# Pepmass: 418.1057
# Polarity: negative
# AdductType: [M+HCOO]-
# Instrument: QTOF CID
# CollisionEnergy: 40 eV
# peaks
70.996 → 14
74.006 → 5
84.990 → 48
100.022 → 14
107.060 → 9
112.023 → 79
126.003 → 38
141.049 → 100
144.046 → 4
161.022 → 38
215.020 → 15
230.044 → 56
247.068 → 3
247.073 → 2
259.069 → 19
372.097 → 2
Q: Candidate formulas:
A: C16H18F3N3O2S (+0.8 ppm), C10H23N5O6S2 (-4.0 ppm), C14H25Cl2NO6 (+4.3 ppm), C11H21FN3O8P (+6.6 ppm); 119 CHNOPSFCl formulas within 10 ppm
Q: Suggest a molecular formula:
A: C16H18F3N3O2S
Q: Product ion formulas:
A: 230.044 C10H7F3NO2-, 161.022 C7H4F3O-, 141.049 C6H9N2S-, 112.023 C5H6NS-, 84.990 CF3O-
Q: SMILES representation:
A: Cc1nc(C)c(CNC(=O)NC(C)c2ccc(OC(F)(F)F)cc2)s1
